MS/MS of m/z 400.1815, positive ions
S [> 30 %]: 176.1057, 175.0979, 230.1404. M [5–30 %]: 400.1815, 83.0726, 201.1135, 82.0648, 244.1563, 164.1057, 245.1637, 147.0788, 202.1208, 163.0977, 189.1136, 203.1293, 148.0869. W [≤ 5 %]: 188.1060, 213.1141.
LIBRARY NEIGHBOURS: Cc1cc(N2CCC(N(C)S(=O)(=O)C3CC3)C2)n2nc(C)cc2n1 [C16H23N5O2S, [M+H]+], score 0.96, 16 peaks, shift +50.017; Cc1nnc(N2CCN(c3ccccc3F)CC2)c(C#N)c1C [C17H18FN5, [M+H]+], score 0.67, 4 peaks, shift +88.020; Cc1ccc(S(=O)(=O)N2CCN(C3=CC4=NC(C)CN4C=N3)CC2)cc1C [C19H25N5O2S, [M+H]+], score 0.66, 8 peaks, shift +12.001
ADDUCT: [M+H]+
NEUTRAL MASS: 399.1729
FORMULA: C20H25N5O2S
SMILES: Cc1cc(N2CCC(N(C)S(=O)(=O)Cc3ccccc3)C2)n2nc(C)cc2n1
NAME: N-(1-{2,5-dimethylpyrazolo[1,5-a]pyrimidin-7-yl}pyrrolidin-3-yl)-N-methyl-1-phenylmethanesulfonamide
INSTRUMENT: Orbitrap ID-X
COLLISION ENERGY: NCE 45%
